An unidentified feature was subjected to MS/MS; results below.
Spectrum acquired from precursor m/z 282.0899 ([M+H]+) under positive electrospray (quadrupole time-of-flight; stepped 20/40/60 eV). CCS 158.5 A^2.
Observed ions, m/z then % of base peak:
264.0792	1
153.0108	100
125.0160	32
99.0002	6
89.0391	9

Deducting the [M+H]+ adduct from the precursor gives 282.0899 - 1.0073 = 281.0826 Da.
Formula: C14H16ClNO3, +2.7 ppm, RDBE 7 (one of 35 candidates at 10 ppm).
Can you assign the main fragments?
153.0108 C8H6ClO+, loss of C6H11NO2
125.0160 C7H6Cl+, loss of C7H11NO3; chlorobenzyl
89.0391 C7H5+, loss of C7H12ClNO3
Fragment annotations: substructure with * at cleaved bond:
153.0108 *C(=O)c1ccc(C)cc1Cl
125.0160 *c1ccc(C)cc1Cl
89.0391 *c1ccc(C)cc1*
Compound: 3-[1-(2-chloro-4-methylphenyl)-N-cyclopropylformamido]propanoic acid. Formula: C14H16ClNO3. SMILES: N(CCC(=O)O)(C(=O)c1ccc(C)cc1Cl)C1CC1.
